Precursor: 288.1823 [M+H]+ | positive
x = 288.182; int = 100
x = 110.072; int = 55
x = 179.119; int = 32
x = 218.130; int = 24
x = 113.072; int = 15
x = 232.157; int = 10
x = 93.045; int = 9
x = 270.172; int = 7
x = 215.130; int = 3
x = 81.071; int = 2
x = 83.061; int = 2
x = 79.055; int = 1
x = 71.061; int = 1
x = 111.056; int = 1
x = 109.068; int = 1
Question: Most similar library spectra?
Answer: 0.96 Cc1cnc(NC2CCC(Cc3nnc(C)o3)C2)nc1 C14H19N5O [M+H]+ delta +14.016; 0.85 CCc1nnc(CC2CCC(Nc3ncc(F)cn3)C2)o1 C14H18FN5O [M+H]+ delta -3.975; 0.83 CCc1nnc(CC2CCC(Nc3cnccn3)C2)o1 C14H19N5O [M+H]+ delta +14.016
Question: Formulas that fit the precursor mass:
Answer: C15H21N5O (+1.4 ppm), C12H22FN5O2 (-2.5 ppm), C15H29NS2 (+3.1 ppm); 9 CHNOPSFCl formulas within 10 ppm
Question: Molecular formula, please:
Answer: C15H21N5O
Question: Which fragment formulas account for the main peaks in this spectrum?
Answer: 232.157 C12H18N5+; 179.119 C10H15N2O+; 113.072 C5H9N2O+; 110.072 C5H8N3+; 93.045 C5H5N2+
Question: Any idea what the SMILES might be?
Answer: CCc1nnc(CC2CCC(Nc3ncc(C)cn3)C2)o1
Question: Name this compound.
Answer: N-[(1S,3R)-3-[(5-ethyl-1,3,4-oxadiazol-2-yl)methyl]cyclopentyl]-5-methylpyrimidin-2-amine
Question: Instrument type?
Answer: Bruker timsTOF Pro 2
Question: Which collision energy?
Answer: stepped 20/40/60 eV
Question: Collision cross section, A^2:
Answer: 167.6
